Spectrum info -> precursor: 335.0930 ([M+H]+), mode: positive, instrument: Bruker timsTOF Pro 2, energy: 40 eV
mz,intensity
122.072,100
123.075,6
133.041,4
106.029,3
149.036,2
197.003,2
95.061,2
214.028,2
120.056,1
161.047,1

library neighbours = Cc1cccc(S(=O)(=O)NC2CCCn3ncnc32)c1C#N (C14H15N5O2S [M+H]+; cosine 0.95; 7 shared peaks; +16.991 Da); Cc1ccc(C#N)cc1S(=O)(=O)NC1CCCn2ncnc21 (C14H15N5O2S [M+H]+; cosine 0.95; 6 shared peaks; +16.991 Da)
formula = C13H14N6O3S
fragments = 133.041 C7H5N2O+; 122.072 C6H8N3+
smiles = Cc1noc2ncc(S(=O)(=O)NC3CCCn4ncnc43)cc12
name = 3-methyl-N-{5H,6H,7H,8H-[1,2,4]triazolo[1,5-a]pyridin-8-yl}-[1,2]oxazolo[5,4-b]pyridine-5-sulfonamide
